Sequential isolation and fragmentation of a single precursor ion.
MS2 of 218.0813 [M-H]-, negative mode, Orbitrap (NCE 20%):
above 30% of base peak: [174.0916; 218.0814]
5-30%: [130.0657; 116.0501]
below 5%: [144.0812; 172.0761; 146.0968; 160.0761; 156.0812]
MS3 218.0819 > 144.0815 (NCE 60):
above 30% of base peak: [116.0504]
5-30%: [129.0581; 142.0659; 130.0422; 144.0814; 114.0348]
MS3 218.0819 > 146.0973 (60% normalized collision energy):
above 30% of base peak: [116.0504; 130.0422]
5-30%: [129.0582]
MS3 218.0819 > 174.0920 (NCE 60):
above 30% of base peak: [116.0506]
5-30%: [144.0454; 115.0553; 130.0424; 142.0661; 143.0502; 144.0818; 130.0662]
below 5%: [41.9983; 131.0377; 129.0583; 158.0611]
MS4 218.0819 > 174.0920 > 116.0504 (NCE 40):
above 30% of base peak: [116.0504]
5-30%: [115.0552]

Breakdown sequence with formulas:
C12H12NO3- -(C2H2O3)-> C10H10N-
C12H12NO3- -(C2O3)-> C10H12N-
C12H12NO3- -(CO2)-> C11H12NO- -(C3H6O)-> C8H6N-
1. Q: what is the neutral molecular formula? C12H13NO3
2. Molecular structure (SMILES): O=C(O)CN1C(=O)CCCc2ccccc21
